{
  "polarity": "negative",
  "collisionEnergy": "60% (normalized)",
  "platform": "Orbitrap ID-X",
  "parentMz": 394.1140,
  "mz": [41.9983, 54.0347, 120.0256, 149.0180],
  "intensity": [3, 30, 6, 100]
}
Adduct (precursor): [M-H]-
Based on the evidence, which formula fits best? C20H18FN5OS
Give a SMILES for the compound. Cn1nc(-c2ccc(F)cc2)cc1C(=O)NCCn1ccc(-c2ccsc2)n1
